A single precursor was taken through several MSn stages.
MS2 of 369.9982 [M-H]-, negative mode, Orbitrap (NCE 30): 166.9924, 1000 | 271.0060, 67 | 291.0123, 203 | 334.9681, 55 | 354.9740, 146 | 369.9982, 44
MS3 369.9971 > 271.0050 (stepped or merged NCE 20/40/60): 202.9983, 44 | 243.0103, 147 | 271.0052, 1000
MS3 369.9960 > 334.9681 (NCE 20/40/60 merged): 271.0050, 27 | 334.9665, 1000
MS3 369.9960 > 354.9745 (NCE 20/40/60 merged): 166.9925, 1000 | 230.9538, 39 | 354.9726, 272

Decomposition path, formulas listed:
C13H6F6NO3S- -(CH4F)-> C12H2F5NO3S-
C13H6F6NO3S- -(CH3)-> C12H3F6NO3S-
- Empirical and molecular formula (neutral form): C13H7F6NO3S
- Connectivity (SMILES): COc1ccc(NS(=O)(=O)c2c(F)c(F)c(F)c(F)c2F)cc1F
- What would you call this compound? Batabulin
